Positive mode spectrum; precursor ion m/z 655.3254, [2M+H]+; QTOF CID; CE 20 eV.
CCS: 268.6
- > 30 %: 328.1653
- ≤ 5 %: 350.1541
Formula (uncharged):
C18H21N3O3
Main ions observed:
328.1653 C18H22N3O3+
